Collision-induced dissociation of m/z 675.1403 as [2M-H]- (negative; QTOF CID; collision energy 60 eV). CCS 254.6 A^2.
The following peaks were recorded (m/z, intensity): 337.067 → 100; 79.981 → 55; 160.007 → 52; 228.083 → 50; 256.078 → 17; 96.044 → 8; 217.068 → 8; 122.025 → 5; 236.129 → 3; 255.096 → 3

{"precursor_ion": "C30H29F2N4O8S2-", "formula": "C15H15FN2O4S", "groups": "amide, sulfonamide, benzene ring, furan, aryl fluoride", "smiles": "Cc1oc(C(=O)Nc2ccc(C3CC3)c(F)c2)cc1S(N)(=O)=O"}
